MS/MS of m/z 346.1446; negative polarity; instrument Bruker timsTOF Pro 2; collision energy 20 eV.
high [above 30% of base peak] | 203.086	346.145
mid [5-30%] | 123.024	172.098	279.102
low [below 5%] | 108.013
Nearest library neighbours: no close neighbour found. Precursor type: [M-H]-. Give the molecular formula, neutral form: C14H25N3O5S. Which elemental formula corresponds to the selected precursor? C14H24N3O5S-. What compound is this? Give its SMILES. CCN(CC(C)C#N)S(=O)(=O)N1CCC(COC)(C(=O)O)CC1. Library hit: 1-[(2-cyano-2-methylethyl)(ethyl)sulfamoyl]-4-(methoxymethyl)piperidine-4-carboxylic acid.
